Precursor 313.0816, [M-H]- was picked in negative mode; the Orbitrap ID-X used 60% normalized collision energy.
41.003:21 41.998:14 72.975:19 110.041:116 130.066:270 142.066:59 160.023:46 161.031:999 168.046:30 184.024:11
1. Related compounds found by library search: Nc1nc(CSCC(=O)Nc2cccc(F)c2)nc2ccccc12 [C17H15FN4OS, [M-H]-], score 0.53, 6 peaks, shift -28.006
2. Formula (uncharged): C17H15FN2OS
3. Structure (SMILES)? Cc1[nH]c2ccccc2c1SCC(=O)Nc1ccc(F)cc1
